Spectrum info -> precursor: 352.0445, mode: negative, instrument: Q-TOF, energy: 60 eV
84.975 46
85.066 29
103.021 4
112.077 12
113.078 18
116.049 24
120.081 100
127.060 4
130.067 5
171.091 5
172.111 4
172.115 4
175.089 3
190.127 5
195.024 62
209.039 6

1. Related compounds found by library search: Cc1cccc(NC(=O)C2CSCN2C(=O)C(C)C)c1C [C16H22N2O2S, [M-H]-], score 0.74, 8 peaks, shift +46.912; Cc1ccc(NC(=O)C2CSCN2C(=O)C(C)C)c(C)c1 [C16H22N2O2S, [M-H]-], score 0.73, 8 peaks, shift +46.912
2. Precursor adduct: [M-H]-
3. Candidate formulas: C12H15ClF2N3O3P (+2.9 ppm), C14H15N3O4S2 (+3.9 ppm), C10H19Cl2F2N3O2S (-7.2 ppm), C13H14F3NO5S (-7.7 ppm), C11H8F5N5O3 (-8.4 ppm); 119 CHNOPSFCl formulas within 10 ppm
4. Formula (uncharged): C14H15N3O4S2
5. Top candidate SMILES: CC1Cc2cc(S(N)(=O)=O)ccc2N1Cc1csc([N+](=O)[O-])c1
